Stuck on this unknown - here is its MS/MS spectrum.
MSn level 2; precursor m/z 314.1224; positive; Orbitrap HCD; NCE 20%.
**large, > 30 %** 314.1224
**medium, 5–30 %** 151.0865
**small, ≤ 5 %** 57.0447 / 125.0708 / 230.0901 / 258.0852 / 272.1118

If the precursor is [M+H]+, then M = 314.1224 - 1.0073 = 313.1151 Da.
Candidates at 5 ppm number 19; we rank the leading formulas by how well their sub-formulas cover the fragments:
C13H14F3N5O +0.3 ppm, 100%
C12H25Cl2N3S +1.6 ppm, 96%
C9H21FN5O2PS +4.4 ppm, 96%
C10H15F4N5O2 -3.4 ppm, 90%
C10H24ClN5S2 -3.3 ppm, 89%
m/z 125.0708 unexplained by C12H25Cl2N3S; explained by C13H14F3N5O as C6H9N2O+.
The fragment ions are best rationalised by C13H14F3N5O (delta +0.3 ppm, RDBE 8).
Product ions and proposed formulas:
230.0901 C10H11F3N3+, loss of C3H4N2O
151.0865 C8H11N2O+, loss of C5H4F3N3
Observed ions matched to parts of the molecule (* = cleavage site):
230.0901 *C1CCCN(c2nccc(C(F)(F)F)n2)C1
151.0865 *CCCC(C*)c1nnc(C)o1
Identification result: 2-[3-(5-methyl-1,3,4-oxadiazol-2-yl)piperidin-1-yl]-4-(trifluoromethyl)pyrimidine (C13H14F3N5O) with SMILES Cc1nnc(C2CCCN(c3nccc(C(F)(F)F)n3)C2)o1.
